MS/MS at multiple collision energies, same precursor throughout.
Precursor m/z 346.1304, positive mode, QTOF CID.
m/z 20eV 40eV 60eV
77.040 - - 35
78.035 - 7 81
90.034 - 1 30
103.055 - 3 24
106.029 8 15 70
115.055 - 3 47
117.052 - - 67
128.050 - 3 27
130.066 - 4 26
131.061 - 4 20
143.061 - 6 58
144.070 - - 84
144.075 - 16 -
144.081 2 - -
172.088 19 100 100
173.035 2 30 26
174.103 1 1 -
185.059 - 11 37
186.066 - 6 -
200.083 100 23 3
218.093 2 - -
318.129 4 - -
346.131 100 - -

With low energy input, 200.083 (C11H10N3O+) is the prominent product ion; with high energy input, 172.088 (C10H10N3+) is.
Adduct: [M+H]+
Note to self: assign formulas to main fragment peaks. 200.083 C11H10N3O+; 173.035 C9H5N2O2+; 172.088 C10H10N3+; 144.070 C9H8N2+; 143.061 C9H7N2+; 131.061 C8H7N2+; 128.050 C9H6N+; 78.035 C5H4N+
Molecular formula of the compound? C19H15N5O2
Elucidated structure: CN(C(=O)c1cc(-c2cccnc2)on1)c1cc(-c2ccccc2)[nH]n1
